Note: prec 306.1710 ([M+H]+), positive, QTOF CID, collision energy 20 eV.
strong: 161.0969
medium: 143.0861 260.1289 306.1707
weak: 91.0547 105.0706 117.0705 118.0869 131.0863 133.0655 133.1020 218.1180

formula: C17H23NO4
rdbe: 7
groups: ester, amide, benzene ring
smiles: CCOC(=O)CCNC(=O)C1(c2ccccc2)CCOCC1
